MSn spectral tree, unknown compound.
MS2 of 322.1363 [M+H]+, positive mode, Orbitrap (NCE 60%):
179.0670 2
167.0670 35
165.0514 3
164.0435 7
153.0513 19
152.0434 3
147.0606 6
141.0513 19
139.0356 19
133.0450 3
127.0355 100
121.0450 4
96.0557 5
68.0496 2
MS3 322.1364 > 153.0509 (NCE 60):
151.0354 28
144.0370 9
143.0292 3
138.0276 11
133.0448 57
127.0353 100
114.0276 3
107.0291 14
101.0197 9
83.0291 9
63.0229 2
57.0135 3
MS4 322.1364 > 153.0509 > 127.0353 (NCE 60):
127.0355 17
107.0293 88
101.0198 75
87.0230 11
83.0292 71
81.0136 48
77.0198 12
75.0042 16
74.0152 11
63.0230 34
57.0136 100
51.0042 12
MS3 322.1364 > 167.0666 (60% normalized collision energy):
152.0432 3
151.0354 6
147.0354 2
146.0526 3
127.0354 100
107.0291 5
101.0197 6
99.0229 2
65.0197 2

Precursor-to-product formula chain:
C16H18F2N3O2+ -(C7H11N3O2)-> C9H7F2+ -(C2H2)-> C7H5F2+
C16H18F2N3O2+ -(C6H9N3O2)-> C10H9F2+
Which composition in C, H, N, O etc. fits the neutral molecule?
C16H17F2N3O2
Structure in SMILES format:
Cn1cc(NC(=O)C2(c3ccc(F)cc3F)CCOCC2)cn1
